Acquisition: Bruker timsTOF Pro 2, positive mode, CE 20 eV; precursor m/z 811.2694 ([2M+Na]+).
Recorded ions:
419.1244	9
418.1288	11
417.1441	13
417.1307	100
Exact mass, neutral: 394.1408. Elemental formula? C18H23ClN4O4.
